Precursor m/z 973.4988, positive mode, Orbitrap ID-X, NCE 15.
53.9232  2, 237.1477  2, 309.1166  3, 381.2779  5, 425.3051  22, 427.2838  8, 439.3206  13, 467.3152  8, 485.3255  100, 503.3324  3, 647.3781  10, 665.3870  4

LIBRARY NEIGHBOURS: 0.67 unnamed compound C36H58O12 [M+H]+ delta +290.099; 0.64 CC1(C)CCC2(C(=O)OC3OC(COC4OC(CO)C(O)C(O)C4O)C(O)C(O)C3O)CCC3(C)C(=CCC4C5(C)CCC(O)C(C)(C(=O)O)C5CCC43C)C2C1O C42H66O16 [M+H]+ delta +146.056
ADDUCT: [M+H]+
FORMULA: C48H76O20
PRECURSOR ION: C48H77O20+
FRAGMENTS: 665.3870 C36H57O11+, 647.3781 C36H55O10+, 485.3255 C30H45O5+, 467.3152 C30H43O4+, 439.3206 C29H43O3+, 309.1166 C12H21O9+
CLASS: Steroids and steroid derivatives
NP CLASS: Terpenoids > Triterpenoids > Lupane triterpenoids
NAME: Isochiisanoside
SMILES: C=C(C)C1CCC2(C(=O)OC3OC(COC4OC(CO)C(OC5OC(C)C(O)C(O)C5O)C(O)C4O)C(O)C(O)C3O)CCC3(C)C(CC(O)C4C5(C)C(CC(=O)O)OC(C)(C)C5CCC43C)C12
MAIN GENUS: Eleutherococcus
